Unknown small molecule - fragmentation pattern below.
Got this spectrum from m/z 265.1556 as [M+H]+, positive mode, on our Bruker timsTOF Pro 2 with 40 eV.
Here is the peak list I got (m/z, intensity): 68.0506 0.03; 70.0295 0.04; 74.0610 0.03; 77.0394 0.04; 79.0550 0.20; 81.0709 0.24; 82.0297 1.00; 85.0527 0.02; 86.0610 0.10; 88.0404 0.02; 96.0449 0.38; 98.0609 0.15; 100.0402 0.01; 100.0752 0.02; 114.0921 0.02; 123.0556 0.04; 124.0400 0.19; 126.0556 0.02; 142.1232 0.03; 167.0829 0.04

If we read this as [M+H]+, the neutral should be 265.1556 - 1.0073 = 264.1483 Da.
Neutral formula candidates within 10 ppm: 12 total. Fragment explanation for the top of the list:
C7H20N8OS +0.9 ppm, 85%
C14H20N2O3 +3.5 ppm, 98%
C9H21ClN6O +6.8 ppm, 33%
C8H21N6O2P +7.4 ppm, 87%
C7H17FN8O2 +9.4 ppm, 87%
The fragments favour C14H20N2O3 (+3.5 ppm; RDBE 6).
Product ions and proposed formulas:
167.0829 C8H11N2O2+, loss of C6H10O
124.0400 C6H6NO2+, loss of C8H15NO
98.0609 C5H8NO+, loss of C9H13NO2
96.0449 C5H6NO+, loss of C9H15NO2
86.0610 C4H8NO+, loss of C10H13NO2
82.0297 C4H4NO+, loss of C10H17NO2
81.0709 C6H9+, loss of C8H12N2O3
79.0550 C6H7+, loss of C8H14N2O3
77.0394 C6H5+, loss of C8H16N2O3
Rough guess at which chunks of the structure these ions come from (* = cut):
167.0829 *CCN(*)C(=O)Cc1cc(C)no1
124.0400 *C(=O)Cc1cc(C)no1
98.0609 *Cc1cc(C)no1
96.0449 *Cc1cc(C)no1
The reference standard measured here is 1-(3-cyclobutylmorpholin-4-yl)-2-(3-methyl-1,2-oxazol-5-yl)ethan-1-one, C14H20N2O3, Cc1cc(CC(=O)N2CCOCC2C2CCC2)on1.
Exact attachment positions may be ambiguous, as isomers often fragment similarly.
